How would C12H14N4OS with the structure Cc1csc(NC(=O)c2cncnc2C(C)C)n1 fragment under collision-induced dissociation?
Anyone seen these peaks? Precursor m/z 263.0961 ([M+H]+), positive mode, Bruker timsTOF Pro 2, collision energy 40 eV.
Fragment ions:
67.0544[51] | 73.0113[45] | 77.0393[61] | 88.0222[58] | 94.0658[190] | 104.0500[112] (C7H6N+) | 115.0329[999] (C4H7N2S+) | 119.0601[45] (C7H7N2+) | 121.0766[219] (C7H9N2+) | 131.0606[249] (C8H7N2+) | 149.0712[373] (C8H9N2O+)
CCS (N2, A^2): 163.7
